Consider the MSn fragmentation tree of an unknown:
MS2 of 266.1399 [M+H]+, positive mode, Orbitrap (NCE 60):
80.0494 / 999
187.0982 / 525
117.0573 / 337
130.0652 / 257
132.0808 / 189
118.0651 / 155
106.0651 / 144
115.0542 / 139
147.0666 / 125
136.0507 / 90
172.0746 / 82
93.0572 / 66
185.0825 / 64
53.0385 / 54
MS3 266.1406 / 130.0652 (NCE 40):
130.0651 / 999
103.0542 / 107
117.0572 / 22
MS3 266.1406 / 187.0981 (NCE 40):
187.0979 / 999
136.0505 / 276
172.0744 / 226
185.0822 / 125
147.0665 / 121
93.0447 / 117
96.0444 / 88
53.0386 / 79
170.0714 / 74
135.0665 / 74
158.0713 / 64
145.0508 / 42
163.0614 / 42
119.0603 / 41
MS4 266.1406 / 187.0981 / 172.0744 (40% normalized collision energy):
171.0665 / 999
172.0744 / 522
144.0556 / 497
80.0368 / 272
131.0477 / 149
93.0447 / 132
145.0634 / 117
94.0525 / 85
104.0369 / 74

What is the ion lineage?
C15H16N5+, minus C6H8N4 gives C9H8N+
C15H16N5+, minus C5H5N gives C10H11N4+, minus CH3 gives C9H8N4+
Empirical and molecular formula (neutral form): C15H15N5
Propose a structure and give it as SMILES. Cc1cc(C#N)nc(N2CCCC2c2cccnc2)n1
